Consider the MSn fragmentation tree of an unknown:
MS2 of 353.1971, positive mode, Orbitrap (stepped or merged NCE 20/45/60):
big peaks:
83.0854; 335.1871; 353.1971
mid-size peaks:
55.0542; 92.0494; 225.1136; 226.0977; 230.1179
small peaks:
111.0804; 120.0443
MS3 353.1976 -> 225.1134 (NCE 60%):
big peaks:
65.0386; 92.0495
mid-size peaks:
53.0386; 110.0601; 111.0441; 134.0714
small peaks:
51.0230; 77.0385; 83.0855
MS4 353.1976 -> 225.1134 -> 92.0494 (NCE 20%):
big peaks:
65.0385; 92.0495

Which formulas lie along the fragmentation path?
C20H25N4O2+ -(C7H12O2)-> C13H13N4+ -(C7H7N3)-> C6H6N+
ADDUCT	[M+H]+
FORMULA	C20H24N4O2
SMILES	O=C(Nc1cc2n(n1)CCC2)c1cccc(NC(=O)C2CCCCC2)c1
